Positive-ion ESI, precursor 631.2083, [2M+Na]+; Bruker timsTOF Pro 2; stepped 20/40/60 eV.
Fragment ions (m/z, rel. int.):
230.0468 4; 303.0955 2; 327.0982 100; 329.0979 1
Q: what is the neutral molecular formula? C12H20N2O5S
Structural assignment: CS(=O)(=O)N1CCCC(C(=O)N(CC(=O)O)C2CC2)C1
